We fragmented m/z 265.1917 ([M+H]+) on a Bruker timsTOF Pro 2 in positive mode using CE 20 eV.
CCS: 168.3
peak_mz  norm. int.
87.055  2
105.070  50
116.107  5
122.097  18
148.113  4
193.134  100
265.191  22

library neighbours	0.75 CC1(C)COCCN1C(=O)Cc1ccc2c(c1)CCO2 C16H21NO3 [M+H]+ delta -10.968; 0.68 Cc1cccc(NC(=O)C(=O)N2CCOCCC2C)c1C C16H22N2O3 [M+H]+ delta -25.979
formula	C15H24N2O2
fragments	193.134 C11H17N2O+; 122.097 C8H12N+; 116.107 C6H14NO+; 105.070 C8H9+
rdbe	5
smiles	Cc1ccccc1CNC(=O)CN(C)C(C)(C)CO
